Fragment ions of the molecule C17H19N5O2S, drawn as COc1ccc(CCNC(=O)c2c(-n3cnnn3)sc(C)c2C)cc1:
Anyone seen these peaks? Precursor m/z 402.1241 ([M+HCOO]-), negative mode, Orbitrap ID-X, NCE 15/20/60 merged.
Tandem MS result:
| m/z | rel. int. |
|---|---|
| 41.0140 | 5 |
| 42.0093 | 6 |
| 44.9977 | 13 |
| 151.0327 | 2 |
| 152.0167 | 34 |
| 194.0384 | 72 |
| 328.1115 | 100 |
